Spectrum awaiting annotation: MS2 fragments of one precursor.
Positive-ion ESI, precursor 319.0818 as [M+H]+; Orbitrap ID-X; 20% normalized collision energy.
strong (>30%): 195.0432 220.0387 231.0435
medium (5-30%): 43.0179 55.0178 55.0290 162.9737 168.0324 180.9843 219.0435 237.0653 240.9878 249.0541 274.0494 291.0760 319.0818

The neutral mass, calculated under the [M+H]+ assumption, is 319.0818 - 1.0073 = 318.0745 Da.
Taking C12H11ClN8O from the 37 candidates at 5 ppm (+0.3 ppm error, RDBE 11).
Reading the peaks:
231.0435 C11H8ClN4+, loss of CH4N4O
220.0387 C9H7ClN5+, loss of C3H5N3O
219.0435 C10H8ClN4+, loss of C2H4N4O
195.0432 C8H8ClN4+, loss of C4H4N4O
43.0179 C2H3O+, loss of C10H9ClN8
Cleaved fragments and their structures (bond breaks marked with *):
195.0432 *Nc1cc(Cl)ccc1-n1cncn1
Candidate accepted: O=C(CCn1cnnn1)Nc1cc(Cl)ccc1-n1cncn1, C12H11ClN8O.
